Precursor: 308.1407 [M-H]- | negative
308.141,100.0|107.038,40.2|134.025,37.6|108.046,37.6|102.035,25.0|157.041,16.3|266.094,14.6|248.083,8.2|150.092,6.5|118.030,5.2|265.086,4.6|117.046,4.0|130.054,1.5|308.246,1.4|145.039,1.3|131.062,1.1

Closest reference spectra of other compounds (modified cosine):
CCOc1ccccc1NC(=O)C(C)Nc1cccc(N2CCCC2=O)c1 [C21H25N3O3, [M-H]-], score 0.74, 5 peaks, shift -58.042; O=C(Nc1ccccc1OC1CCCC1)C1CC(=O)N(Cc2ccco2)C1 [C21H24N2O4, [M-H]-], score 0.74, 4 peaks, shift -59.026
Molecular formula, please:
C18H19N3O2
Note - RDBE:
11
Structural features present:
amide, aniline nitrogen, nitrile, benzene ring
Output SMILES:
CCCOc1ccccc1NC(=O)CNc1ccc(C#N)cc1
Which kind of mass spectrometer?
Bruker timsTOF Pro 2
CE:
20/40/60 eV combined
CCS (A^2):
178.7
